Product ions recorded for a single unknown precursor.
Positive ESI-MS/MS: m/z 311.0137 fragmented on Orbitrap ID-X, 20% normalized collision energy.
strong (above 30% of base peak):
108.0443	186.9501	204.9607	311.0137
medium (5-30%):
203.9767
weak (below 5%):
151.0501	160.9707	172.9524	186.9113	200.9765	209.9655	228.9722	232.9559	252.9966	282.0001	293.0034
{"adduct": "[M+H]+", "neutral_mass": "310.0065", "precursor_ion": "C11H12BrN4O2+", "fragments": "293.0034 C11H10BrN4O+; 228.9722 C6H6BrN4O+; 203.9767 C5H7BrN3O+; 186.9501 C5H4BrN2O+; 108.0443 C6H6NO+", "neutral_losses": "H2O (water) to 293.0034", "formula": "C11H11BrN4O2", "rdbe": "8", "groups": "amide, furan, pyrazole, aryl bromide", "smiles": "n1(C)ncc(Br)c1C(=O)NN=Cc1ccc(C)o1"}
